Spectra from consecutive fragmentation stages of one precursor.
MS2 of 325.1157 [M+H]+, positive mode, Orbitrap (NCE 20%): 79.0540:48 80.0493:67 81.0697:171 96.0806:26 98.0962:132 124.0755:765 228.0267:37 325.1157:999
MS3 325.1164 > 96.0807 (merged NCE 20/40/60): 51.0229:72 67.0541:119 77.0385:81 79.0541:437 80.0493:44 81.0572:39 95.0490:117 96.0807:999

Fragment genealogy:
C16H16F3N2O2+ -(C10H6F3NO2)-> C6H10N+
{"formula": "C16H15F3N2O2", "smiles": "O=C(c1cc2ccc(OC(F)(F)F)cc2[nH]1)N1CC2CCC1C2"}
